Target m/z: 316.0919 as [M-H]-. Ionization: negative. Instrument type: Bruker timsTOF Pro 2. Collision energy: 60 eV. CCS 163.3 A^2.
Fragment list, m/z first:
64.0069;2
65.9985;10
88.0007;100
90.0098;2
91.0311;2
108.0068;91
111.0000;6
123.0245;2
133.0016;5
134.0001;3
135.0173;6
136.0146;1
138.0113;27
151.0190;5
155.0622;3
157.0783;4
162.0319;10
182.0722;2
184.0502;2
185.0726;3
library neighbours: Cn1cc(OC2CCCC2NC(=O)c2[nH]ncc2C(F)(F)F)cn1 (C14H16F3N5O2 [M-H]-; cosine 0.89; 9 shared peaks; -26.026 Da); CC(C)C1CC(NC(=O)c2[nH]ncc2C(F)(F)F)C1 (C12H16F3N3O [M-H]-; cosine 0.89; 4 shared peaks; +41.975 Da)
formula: C13H14F3N3O3
precursor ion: C13H13F3N3O3-
fragments: 138.0113 C5HFN3O-; 135.0173 C4H2F3N2-; 133.0016 C4F3N2-
groups: carboxylic acid, amide, pyrrolidine, pyrazole, trifluoromethyl
smiles: O=C(c1[nH]ncc1C(F)(F)F)N1CCC2(C(=O)O)CCCC12
name: rac-(3aR,6aS)-1-[4-(trifluoromethyl)-1H-pyrazole-5-carbonyl]-octahydrocyclopenta[b]pyrrole-3a-carboxylic acid
